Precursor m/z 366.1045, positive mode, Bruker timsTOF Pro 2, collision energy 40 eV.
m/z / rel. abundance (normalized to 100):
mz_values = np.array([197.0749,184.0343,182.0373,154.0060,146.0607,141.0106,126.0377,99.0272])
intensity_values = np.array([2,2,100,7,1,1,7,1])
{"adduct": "[M+H]+", "neutral_mass": "365.0965", "precursor_ion": "C17H21ClN3O2S+", "fragments": "182.0373 C9H9ClNO+, 154.0060 C7H5ClNO+, 126.0377 C6H8NS+", "formula": "C17H20ClN3O2S", "rdbe": "9", "groups": "amide, aniline nitrogen, benzene ring, thiazole, aryl chloride", "smiles": "C1COc2ccc(Cl)cc2N1CC(=O)N(C)Cc1ncc(CC)s1"}
